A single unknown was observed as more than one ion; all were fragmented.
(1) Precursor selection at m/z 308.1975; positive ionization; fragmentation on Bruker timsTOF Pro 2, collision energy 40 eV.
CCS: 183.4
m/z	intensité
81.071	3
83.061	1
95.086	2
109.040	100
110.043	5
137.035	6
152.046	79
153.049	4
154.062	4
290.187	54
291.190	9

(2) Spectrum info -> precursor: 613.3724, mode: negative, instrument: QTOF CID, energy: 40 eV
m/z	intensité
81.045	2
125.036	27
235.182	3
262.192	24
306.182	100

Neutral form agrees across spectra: 307.1902 from 308.1975 as [M+H]+; 307.1898 from 613.3724 as [2M-H]-.
What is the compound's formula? C16H25N3O3
MS2 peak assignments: from the [M+H]+ precursor, 290.187 C16H24N3O2+; 154.062 C6H8N3O2+; 152.046 C6H6N3O2+; 137.035 C6H5N2O2+; 109.040 C5H5N2O+
Propose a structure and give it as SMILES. CC(C)CCC1CCCC1NC(=O)c1cc(C(=O)O)nn1C
